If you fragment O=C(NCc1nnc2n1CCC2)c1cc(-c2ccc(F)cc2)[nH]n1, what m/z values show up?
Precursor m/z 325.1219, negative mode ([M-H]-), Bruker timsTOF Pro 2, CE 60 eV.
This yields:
strong (>30%): 161.052
medium (5-30%): 133.046 100.019 65.017 120.028 197.026 183.010 141.046
weak (<5%): 100.021
CCS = 181.5
